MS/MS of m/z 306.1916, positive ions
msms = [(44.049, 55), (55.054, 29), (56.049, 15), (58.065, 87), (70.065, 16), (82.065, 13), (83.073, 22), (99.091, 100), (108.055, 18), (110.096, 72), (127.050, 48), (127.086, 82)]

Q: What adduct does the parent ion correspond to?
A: [M+H]+
Q: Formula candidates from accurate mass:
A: C10H24ClN9 (0.0 ppm), C10H23F4N5O (+1.5 ppm), C14H27NO6 (+1.6 ppm), C15H23N5O2 (-2.8 ppm); 5 CHNOPSFCl formulas within 5 ppm
Q: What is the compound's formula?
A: C15H23N5O2
Q: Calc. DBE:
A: 7
Q: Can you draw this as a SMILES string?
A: CN1CCC(N2CCC(NC(=O)c3cn(C)cn3)CC2)C1=O
Q: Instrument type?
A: Orbitrap ID-X
Q: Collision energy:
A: NCE 60%
